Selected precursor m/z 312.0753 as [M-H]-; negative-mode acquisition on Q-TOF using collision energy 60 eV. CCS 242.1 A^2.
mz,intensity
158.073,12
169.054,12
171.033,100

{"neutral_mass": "313.0829", "formula": "C13H16ClN3O4", "rdbe": "7", "groups": "carboxylic acid, amide, morpholine, pyrimidine, aryl chloride", "smiles": "CC(C)c1ncc(Cl)c(C(=O)N2CCOCC2C(=O)O)n1"}
